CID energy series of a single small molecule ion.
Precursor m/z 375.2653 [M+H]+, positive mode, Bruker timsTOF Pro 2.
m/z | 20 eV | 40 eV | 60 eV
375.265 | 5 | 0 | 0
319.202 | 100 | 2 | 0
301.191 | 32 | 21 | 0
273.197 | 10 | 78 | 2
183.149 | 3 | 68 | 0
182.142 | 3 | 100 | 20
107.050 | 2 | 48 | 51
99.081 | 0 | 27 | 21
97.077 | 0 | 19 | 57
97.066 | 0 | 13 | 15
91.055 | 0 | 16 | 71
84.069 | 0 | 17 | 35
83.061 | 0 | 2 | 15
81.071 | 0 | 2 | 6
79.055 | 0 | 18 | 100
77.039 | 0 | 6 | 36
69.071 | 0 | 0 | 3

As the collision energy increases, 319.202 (C18H27N2O3+) gives way to 79.055 (C6H7+) as the dominant ion.
Question: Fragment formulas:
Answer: 319.202 C18H27N2O3+, 301.191 C18H25N2O2+, 273.197 C17H25N2O+, 183.149 C10H19N2O+, 182.142 C10H18N2O+, 107.050 C7H7O+, 99.081 C6H11O+, 97.077 C5H9N2+
Question: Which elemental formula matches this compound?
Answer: C22H34N2O3
Question: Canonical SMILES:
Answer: CC(C)(C)OC(C(=O)N1CCN(CC2CCOCC2)CC1)c1ccccc1
